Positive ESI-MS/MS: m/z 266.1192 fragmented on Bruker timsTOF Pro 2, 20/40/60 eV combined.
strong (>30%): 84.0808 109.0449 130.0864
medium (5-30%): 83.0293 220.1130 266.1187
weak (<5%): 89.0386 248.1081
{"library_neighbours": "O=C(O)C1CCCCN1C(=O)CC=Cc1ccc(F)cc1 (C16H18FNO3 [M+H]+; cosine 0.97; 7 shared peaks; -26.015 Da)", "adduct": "[M+H]+", "formula": "C14H16FNO3", "fragments": "130.0864 C6H12NO2+, 109.0449 C7H6F+, 84.0808 C5H10N+", "diagnostic_ions": "109.0449 = fluorobenzyl, 84.0808 = tetrahydropyridinium (piperidine type)", "rdbe": "7", "smiles": "C1CCCC(C(=O)O)N1C(=O)Cc1ccc(F)cc1"}
